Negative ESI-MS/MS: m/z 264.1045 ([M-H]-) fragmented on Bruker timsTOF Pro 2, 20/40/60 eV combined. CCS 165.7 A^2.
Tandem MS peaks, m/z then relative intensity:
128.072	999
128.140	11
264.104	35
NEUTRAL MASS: 265.1114
CANDIDATE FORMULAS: C14H16FNO3 (+1.3 ppm), C12H18F3NS (+2.2 ppm), C11H17F2NO4 (-3.0 ppm), C12H16ClN5 (+8.9 ppm); 17 CHNOPSFCl formulas within 10 ppm
FORMULA: C14H16FNO3
FRAGMENTS: 128.072 C6H10NO2-
SMILES: O=C(Cc1cccc(F)c1)NC1(C(=O)O)CCCC1
